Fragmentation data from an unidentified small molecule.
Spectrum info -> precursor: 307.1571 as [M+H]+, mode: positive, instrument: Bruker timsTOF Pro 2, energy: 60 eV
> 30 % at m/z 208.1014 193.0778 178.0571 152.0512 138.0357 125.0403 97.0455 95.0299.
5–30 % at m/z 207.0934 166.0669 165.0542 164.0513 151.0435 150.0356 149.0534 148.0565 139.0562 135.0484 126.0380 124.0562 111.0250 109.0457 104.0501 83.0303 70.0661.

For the [M+H]+ case the neutral comes to 307.1571 - 1.0073 = 306.1498 Da.
Within 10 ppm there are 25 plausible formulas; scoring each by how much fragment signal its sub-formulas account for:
C8H19FN10S -0.2 ppm, 62%
C15H19FN4O2 +2.0 ppm, 89%
C10H20ClFN8 +4.8 ppm, 88%
C18H18N4O +5.8 ppm, 61%
C8H16F2N10O +7.1 ppm, 89%
Fragment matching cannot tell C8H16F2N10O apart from C15H19FN4O2; the correct formula is C15H19FN4O2 (+2.0 ppm, RDBE 8).
Annotated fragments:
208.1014 C11H13FN2O+, loss of C4H7N2O
193.0778 C10H10FN2O+, loss of C5H10N2O
152.0512 C8H7FNO+, loss of C7H13N3O
138.0357 C7H5FNO+, loss of C8H15N3O
125.0403 C7H6FO+, loss of C8H14N4O
97.0455 C6H6F+, loss of C9H14N4O2
95.0299 C6H4F+, loss of C9H16N4O2
Note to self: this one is COc1cc(F)ccc1N1CCN(Cc2nnc(C)o2)CC1, C15H19FN4O2.
